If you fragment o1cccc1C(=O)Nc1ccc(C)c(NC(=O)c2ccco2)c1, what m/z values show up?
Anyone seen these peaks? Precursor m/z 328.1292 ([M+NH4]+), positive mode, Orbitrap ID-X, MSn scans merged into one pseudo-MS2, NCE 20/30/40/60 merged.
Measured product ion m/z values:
95.0126 (1.00) 243.0765 (0.79) 311.1027 (0.46) 293.0922 (0.19) 175.0503 (0.14) 199.0866 (0.13) 147.0551 (0.10) 132.0442 (0.07) 328.1278 (0.06) 200.0705 (0.05) 215.0816 (0.04) 181.0760 (0.04) 122.0598 (0.04) 69.0334 (0.04) 104.0494 (0.03) 77.0385 (0.03) 150.0549 (0.03) 107.0490 (0.03) 172.0755 (0.03) 79.0541 (0.03)
